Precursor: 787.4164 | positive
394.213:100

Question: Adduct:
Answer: [2M+H]+
Question: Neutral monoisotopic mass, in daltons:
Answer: 393.2052
Question: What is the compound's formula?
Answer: C23H27N3O3
Question: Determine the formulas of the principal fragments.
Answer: 394.213 C23H28N3O3+
Question: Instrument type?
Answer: Bruker timsTOF Pro 2
Question: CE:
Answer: 20 eV
Question: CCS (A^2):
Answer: 279.9
